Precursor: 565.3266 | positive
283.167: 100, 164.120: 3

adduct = [2M+H]+
formula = C15H18N6
fragments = 283.167 C15H19N6+
rdbe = 10
smiles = n1nc(C(C)C)n2c1CCC(Nc1ncccc1C#N)C2
instrument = Bruker timsTOF Pro 2
collision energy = 40 eV
ccs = 230.5
